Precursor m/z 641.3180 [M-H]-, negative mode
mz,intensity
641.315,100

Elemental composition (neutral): C32H50O13. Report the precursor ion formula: C32H49O13-. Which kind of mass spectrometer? Orbitrap ID-X. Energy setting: NCE 20.
